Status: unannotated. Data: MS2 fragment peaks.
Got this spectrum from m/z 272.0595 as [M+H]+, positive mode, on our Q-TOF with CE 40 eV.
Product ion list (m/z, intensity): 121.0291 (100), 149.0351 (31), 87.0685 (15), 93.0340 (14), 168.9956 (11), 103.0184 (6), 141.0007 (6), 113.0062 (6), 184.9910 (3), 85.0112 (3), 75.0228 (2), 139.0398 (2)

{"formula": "C11H13NO5S", "smiles": "CN(C)C(=O)CS(=O)(=O)c1ccc(C(=O)O)cc1"}
